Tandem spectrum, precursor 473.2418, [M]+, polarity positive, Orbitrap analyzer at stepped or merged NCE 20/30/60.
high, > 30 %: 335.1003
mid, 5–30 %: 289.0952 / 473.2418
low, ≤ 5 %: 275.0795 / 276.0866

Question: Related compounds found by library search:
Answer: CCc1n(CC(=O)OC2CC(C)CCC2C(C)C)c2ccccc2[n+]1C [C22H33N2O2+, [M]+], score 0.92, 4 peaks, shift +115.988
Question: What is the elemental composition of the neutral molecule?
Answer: C27H32F3N2O2+
Question: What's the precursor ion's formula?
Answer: C27H32F3N2O2+
Question: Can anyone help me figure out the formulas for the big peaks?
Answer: 335.1003 C17H14F3N2O2+, 289.0952 C16H12F3N2+, 275.0795 C15H10F3N2+
Question: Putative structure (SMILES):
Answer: CC1CCC(C(C)C)C(OC(=O)Cn2c(-c3cccc(C(F)(F)F)c3)[n+](C)c3ccccc32)C1
